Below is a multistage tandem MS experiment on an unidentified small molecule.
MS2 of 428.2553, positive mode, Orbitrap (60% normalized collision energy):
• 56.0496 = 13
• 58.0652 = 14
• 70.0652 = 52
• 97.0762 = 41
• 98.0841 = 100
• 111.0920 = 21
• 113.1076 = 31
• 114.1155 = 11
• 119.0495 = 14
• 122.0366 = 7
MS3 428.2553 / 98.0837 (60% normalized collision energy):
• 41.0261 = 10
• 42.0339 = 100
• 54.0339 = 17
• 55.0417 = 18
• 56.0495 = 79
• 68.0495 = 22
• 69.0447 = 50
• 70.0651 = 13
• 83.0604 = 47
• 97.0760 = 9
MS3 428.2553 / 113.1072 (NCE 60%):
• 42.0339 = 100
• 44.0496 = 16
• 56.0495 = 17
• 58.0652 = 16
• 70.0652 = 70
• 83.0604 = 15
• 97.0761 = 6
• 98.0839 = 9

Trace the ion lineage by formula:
C24H34N3O4+, minus C19H24NO4 gives C5H10N2+
C24H34N3O4+, minus C18H21NO4 gives C6H13N2+
Selected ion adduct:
[M+H]+
Which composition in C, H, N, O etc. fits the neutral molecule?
C24H33N3O4
Classification:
Benzenoids > Phenol ethers > Anisoles
What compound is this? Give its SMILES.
COc1ccccc1OCC(O)CN1CCN(CC(=O)Nc2c(C)cccc2C)CC1
Name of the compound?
ranolazine
